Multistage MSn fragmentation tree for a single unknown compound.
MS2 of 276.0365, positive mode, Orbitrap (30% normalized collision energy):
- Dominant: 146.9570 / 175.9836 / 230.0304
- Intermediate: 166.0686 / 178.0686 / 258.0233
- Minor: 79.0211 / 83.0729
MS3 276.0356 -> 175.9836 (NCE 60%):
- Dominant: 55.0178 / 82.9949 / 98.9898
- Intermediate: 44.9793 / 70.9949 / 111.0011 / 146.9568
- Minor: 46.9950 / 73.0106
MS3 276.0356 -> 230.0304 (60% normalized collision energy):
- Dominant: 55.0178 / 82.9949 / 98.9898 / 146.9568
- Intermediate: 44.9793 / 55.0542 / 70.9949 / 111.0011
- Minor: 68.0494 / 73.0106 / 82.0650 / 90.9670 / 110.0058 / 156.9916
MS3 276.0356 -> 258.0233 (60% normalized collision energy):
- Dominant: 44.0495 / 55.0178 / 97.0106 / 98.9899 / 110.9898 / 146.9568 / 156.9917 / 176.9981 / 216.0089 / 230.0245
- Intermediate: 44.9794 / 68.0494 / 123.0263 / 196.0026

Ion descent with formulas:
C10H14NO4S2+ -(C5H8O2)-> C5H6NO2S2+
C10H14NO4S2+ -(CH2O2)-> C9H12NO2S2+
C10H14NO4S2+ -(H2O)-> C10H12NO3S2+
Which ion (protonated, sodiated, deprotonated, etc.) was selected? [M+H]+. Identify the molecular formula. C10H13NO4S2. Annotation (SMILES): O=C(O)C1CCCN(S(=O)(=O)c2cccs2)C1.
